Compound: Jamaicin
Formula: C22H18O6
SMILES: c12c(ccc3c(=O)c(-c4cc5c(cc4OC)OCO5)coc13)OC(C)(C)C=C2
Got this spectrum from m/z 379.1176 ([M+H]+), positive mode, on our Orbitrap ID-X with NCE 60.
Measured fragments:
ions = {187.0390: (1.00, "C11H7O3+"), 205.0496: 0.26, 162.0310: (0.11, "C9H6O3+"), 349.0704: (0.10, "C20H13O6+"), 263.0704: (0.06, "C17H11O3+"), 291.0657: (0.04, "C18H11O4+"), 333.0760: (0.03, "C20H13O5+"), 306.0888: (0.02, "C19H14O4+")}
